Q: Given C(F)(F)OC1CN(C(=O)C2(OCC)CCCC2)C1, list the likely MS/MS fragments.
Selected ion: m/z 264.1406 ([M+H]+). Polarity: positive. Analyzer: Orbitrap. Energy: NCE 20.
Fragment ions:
small peaks (<5%)	264.1404
mid-size peaks (5-30%)	56.0129 / 85.0646 / 95.0490 / 102.0348 / 150.0360
big peaks (>30%)	113.0959 / 218.0989
